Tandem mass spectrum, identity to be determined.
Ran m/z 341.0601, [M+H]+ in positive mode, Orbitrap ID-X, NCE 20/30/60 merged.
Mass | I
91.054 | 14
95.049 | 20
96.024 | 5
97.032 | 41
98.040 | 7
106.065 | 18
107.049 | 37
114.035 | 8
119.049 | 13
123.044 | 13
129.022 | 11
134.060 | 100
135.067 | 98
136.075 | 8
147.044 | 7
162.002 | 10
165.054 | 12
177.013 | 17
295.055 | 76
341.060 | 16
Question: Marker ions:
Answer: 136.075 = tyrosine immonium; 107.049 = hydroxybenzyl; 91.054 = benzyl/tropylium
Question: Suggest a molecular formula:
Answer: C14H13FN2O5S
Question: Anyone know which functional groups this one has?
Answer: carboxylic acid, phenol, sulfonamide, benzene ring, pyridine, aryl fluoride
Question: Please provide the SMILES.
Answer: O=C(O)C(Cc1ccc(O)cc1)NS(=O)(=O)c1cncc(F)c1
